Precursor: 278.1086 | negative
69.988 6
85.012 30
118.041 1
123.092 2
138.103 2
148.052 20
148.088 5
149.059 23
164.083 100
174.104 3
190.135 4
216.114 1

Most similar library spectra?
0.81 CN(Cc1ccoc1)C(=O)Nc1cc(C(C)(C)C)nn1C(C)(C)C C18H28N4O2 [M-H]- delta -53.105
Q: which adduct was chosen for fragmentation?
[M-H]-
What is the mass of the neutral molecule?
279.1154
Which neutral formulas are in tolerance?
C12H17N5OS (+1.8 ppm), C9H15F6N3 (-4.1 ppm), C10H22N3O2PS (-4.1 ppm), C14H18ClN3O (+7.3 ppm), C12H14FN5O2 (+9.8 ppm); 21 CHNOPSFCl formulas within 10 ppm
Write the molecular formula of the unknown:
C12H17N5OS
Formula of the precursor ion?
C12H16N5OS-
Mass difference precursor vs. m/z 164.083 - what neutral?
C4H6N2S
Any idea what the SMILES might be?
CCc1nnsc1C(=O)Nc1cc(C(C)(C)C)n[nH]1
Molecule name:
N-(3-tert-butyl-1H-pyrazol-5-yl)-4-ethyl-1,2,3-thiadiazole-5-carboxamide
Instrument:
Bruker timsTOF Pro 2
CE:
40 eV
Collision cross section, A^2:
169.9
